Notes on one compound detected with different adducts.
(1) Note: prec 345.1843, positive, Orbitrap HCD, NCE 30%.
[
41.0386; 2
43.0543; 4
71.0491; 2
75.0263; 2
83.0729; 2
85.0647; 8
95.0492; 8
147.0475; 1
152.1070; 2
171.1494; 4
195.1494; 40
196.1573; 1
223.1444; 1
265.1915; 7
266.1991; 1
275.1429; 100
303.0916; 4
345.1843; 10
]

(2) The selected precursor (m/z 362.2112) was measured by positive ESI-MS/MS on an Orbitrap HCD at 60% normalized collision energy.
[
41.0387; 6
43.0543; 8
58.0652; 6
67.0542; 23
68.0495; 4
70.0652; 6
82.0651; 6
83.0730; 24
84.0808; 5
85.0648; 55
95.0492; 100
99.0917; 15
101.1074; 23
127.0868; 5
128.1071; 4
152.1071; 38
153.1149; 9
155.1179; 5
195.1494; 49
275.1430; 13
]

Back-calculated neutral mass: 344.1770 from 345.1843 as [M+H]+; 344.1774 from 362.2112 as [M+NH4]+.
FORMULA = C16H28N2O4S
FRAGMENTS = from the [M+NH4]+ precursor, 195.1494 C11H19N2O+; 152.1071 C9H14NO+; 95.0492 C6H7O+; 85.0648 C5H9O+; 83.0730 C5H9N+
SMILES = O=C(C(C)C)N1CCCN(C(=O)C2(S(C)(=O)=O)CCCC2)CC1
